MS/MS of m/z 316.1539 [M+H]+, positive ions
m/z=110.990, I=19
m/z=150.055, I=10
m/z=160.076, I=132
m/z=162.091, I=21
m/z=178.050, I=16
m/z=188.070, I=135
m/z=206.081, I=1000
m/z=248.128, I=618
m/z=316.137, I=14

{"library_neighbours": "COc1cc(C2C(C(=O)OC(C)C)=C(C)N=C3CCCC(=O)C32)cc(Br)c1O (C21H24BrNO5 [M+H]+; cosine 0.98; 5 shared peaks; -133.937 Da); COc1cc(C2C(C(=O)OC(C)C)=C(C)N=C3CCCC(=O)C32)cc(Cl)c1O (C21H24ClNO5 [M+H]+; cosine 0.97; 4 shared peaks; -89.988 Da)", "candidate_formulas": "C13H22ClN5O2 (+1.3 ppm), C18H21NO4 (-1.4 ppm), C13H21F4NO3 (+2.8 ppm), C11H18FN7O3 (+3.5 ppm); 17 CHNOPSFCl formulas within 5 ppm", "formula": "C18H21NO4", "smiles": "CC1=C(C(=O)OC(C)C)C(c2ccco2)C2=C(CCCC2=O)N1", "instrument": "Orbitrap ID-X", "collision_energy": "NCE 20/30/60 merged"}
